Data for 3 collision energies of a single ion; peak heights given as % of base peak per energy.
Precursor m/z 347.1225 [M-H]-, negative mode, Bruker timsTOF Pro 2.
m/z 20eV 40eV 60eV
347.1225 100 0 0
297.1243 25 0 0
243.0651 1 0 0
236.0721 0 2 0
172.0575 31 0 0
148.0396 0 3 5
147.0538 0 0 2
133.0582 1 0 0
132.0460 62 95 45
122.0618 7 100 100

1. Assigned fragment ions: 297.1243 C17H17N2O3-; 172.0575 C8H8F2NO-; 132.0460 C8H6NO-
2. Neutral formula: C18H18F2N2O3
3. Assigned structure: Cc1cccc(OC(F)F)c1NC(=O)C(=O)NCCc1ccccc1
4. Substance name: N-[2-(difluoromethoxy)-6-methylphenyl]-N'-(2-phenylethyl)ethanediamide
